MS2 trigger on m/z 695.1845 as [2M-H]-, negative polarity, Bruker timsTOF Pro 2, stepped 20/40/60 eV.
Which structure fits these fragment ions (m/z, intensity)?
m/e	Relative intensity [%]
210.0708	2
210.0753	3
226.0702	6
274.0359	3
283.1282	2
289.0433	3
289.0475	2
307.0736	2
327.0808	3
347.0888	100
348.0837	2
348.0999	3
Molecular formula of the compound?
C14H18F2N2O4S
Proposed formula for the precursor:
C28H35F4N4O8S2-
Any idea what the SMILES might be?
CC(O)CNS(=O)(=O)c1ccc(C(=O)N2CC(F)C(F)C2)cc1
Name:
4-[(3R,4S)-3,4-difluoropyrrolidine-1-carbonyl]-N-(2-hydroxypropyl)benzene-1-sulfonamide
